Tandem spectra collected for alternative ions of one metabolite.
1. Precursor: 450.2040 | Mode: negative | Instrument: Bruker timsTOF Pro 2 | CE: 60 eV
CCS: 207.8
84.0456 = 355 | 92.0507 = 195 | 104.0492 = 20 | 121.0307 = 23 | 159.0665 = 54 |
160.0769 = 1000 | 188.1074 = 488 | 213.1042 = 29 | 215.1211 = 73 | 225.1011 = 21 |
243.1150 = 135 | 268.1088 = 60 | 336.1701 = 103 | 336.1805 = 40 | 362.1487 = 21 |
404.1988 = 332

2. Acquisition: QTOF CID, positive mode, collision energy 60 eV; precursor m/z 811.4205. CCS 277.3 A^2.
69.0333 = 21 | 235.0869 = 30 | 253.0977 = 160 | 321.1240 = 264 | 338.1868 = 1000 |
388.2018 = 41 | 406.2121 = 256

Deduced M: 405.2058 from 450.2040 as [M+HCOO]-; 405.2066 from 811.4205 as [2M+H]+.
FORMULA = C24H27N3O3
FRAGMENTS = from the [M+HCOO]- precursor, 404.1988 C24H26N3O3-; 188.1074 C12H14NO-; 160.0769 C10H10NO-; 92.0507 C6H6N-; 84.0456 C4H6NO-
SMILES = O=C(NCc1cccc(C(=O)N2CCCCC2)c1)c1cccc(NC(=O)C2CC2)c1
